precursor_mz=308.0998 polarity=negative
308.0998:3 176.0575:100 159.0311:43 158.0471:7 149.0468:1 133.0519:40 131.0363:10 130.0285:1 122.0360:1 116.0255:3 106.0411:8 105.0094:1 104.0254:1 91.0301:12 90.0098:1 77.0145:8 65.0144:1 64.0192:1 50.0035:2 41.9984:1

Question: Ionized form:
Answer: [M-H]-
Question: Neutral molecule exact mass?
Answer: 309.1073
Question: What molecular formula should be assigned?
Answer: C12H15N5O5
Question: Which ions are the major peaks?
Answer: 176.0575 C7H6N5O-; 159.0311 C7H3N4O-; 133.0519 C6H5N4-
Question: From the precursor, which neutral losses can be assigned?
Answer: C5H8O4 (an anhydropentose) to 176.0575
Question: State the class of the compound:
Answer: Pyrrolopyrimidine nucleosides and nucleotides
Question: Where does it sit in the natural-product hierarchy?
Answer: Carbohydrates > Nucleosides > Purine nucleos(t)ides
Question: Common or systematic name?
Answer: sangivamycin
Question: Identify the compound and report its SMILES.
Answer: NC(=O)c1cn(C2OC(CO)C(O)C2O)c2ncnc(N)c12
Question: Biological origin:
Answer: Streptomyces sparsogenes
Question: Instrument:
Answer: Orbitrap ID-X, MSn scans merged into one pseudo-MS2
Question: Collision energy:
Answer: merged NCE 15/20/40/60
